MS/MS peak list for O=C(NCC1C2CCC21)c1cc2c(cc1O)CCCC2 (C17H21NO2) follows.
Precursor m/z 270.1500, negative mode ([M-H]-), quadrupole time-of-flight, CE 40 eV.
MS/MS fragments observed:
LOW [up to 5%]: [175.0773 [C11H11O2-],190.0879 [C11H12NO2-]]
MID [5 to 30%]: [145.0663 [C10H9O-],172.0771 [C11H10NO-],270.1500 [C17H20NO2-]]
HIGH [over 30%]: [119.0506 [C8H7O-],147.0818 [C10H11O-]]
